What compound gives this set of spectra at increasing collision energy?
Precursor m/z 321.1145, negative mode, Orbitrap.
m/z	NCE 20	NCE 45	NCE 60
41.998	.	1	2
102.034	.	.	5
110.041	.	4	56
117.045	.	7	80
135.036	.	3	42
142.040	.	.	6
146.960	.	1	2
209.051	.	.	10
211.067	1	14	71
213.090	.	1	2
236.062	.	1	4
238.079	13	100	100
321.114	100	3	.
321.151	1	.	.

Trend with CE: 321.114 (C18H14FN4O-) dominant early, 238.079 (C14H9FN3-) dominant late.
{"adduct": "[M-H]-", "fragments": "238.079 C14H9FN3-, 110.041 C6H5FN-", "formula": "C18H15FN4O", "smiles": "O=C(NC1CC1)c1nc(Nc2ccc(F)cc2)c2ccccc2n1", "name": "N-cyclopropyl-4-[(4-fluorophenyl)amino]quinazoline-2-carboxamide"}
